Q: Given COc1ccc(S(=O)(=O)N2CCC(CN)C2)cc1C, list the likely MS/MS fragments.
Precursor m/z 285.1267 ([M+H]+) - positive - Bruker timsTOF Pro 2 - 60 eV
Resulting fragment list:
91.0549 = 100; 77.0390 = 34; 105.0342 = 24; 106.0417 = 18; 78.0466 = 18; 82.0660 = 8; 137.0605 = 6; 109.0650 = 4; 121.0653 = 3; 94.0418 = 2
